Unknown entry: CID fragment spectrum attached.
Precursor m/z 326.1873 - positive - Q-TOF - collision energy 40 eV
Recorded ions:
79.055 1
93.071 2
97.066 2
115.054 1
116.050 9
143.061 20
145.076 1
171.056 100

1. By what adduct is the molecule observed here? [M+H]+
2. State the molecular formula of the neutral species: C19H23N3O2
3. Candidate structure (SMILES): CC1(C)C(NC(=O)c2ccc(-n3cccn3)cc2)C2CCCOC21
